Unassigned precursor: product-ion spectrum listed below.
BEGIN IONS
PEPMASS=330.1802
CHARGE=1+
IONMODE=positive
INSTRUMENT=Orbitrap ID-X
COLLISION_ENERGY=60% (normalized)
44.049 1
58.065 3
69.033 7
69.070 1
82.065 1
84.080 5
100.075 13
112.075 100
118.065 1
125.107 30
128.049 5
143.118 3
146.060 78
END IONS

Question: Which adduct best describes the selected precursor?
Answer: [M+H]+
Question: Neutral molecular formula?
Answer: C18H23N3O3
Question: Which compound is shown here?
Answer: N-methyl-2-(2-oxo-1,2,3,4-tetrahydroquinolin-4-yl)-N-[2-(2-oxopyrrolidin-1-yl)ethyl]acetamide
Question: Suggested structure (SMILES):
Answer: CN(CCN1CCCC1=O)C(=O)CC1CC(=O)Nc2ccccc21
